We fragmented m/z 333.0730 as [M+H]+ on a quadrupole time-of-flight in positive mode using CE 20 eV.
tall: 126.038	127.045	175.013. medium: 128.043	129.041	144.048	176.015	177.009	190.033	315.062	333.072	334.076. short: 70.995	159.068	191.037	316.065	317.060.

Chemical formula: C16H16N2O2S2
Annotation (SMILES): CCc1nc(CS(=O)Cc2cc(-c3ccccc3)no2)cs1
